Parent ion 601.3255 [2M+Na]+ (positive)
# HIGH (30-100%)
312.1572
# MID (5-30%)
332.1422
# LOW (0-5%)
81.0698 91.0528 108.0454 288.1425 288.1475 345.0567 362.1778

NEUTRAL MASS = 289.1678
FORMULA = C17H23NO3
PRECURSOR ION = C34H46N2NaO6+
SMILES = O=C(O)CCCNC(=O)C1CCC(c2ccccc2)CC1
INSTRUMENT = Bruker timsTOF Pro 2
COLLISION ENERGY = 60 eV
CCS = 255.8
